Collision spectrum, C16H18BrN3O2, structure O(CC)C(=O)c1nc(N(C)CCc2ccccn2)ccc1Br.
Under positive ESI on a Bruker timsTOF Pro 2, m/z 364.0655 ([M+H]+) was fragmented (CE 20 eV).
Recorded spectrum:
106.0657 100 = C7H8N+
184.9713 3 = C6H6BrN2+
212.9662 28 = C7H6BrN2O+
259.0081 86 = C9H12BrN2O2+
271.0077 5 = C10H12BrN2O2+
318.0239 6 = C14H13BrN3O+
364.0660 46 = C16H19BrN3O2+
